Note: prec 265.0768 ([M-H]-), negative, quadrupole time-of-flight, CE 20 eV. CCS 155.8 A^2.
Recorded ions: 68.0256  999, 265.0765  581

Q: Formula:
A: C11H14N4O2S
Q: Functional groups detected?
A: sulfonamide, benzene ring
Q: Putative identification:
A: N-[1-(1H-1,2,4-triazol-1-yl)propan-2-yl]benzenesulfonamide
Q: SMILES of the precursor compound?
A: CC(Cn1cncn1)NS(=O)(=O)c1ccccc1
